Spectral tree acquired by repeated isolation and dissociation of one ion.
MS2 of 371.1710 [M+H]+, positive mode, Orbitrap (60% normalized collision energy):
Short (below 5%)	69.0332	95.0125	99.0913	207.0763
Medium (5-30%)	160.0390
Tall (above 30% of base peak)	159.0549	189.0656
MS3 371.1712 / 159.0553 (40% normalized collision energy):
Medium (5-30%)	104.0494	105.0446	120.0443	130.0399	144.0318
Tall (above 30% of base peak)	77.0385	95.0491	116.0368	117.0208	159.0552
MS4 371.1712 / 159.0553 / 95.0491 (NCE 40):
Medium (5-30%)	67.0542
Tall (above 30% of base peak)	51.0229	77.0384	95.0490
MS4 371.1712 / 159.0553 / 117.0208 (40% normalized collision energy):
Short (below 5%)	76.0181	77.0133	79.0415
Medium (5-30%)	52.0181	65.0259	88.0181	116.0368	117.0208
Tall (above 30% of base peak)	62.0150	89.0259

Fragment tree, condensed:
C19H23N4O4+, minus C10H16N2O3 gives C9H7N2O+, minus C3N2 gives C6H7O+
C19H23N4O4+, minus C10H16N2O3 gives C9H7N2O+, minus C2H4N gives C7H3NO+
Question: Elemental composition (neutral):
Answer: C19H22N4O4
Question: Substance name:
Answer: 3-[2-(4-cyclopropanecarbonylpiperazin-1-yl)-2-oxoethyl]-7-methoxy-3,4-dihydroquinazolin-4-one
Question: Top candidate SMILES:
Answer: COc1ccc2c(=O)n(CC(=O)N3CCN(C(=O)C4CC4)CC3)cnc2c1
